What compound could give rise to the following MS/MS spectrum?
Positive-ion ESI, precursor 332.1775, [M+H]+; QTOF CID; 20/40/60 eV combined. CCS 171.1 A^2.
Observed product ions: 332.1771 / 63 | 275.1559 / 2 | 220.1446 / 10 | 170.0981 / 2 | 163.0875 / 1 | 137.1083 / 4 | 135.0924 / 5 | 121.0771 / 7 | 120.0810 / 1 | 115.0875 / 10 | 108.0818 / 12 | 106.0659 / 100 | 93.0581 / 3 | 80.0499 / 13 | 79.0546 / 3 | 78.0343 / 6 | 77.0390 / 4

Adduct [M+H]+ -> M = 332.1775 - 1.0073 = 331.1702 Da
Formula: C18H22FN3O2, +1.9 ppm, RDBE 9 (one of 37 candidates at 10 ppm).
Diagnostic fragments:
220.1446 C12H18N3O+, loss of C6H5FO
115.0875 C5H11N2O+, loss of C13H12FNO
80.0499 C5H6N+, loss of C13H17FN2O2
78.0343 C5H4N+, loss of C13H19FN2O2
77.0390 C6H5+, loss of C12H18FN3O2; phenyl
Fragment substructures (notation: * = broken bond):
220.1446 *C(C)CNC(=O)N(C)C(C)c1cccnc1
80.0499 *c1cccnc1
78.0343 *c1cccnc1
77.0390 *c1cccc(*)c1
Final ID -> CC(CNC(=O)N(C)C(C)c1cccnc1)Oc1cccc(F)c1 | C18H22FN3O2
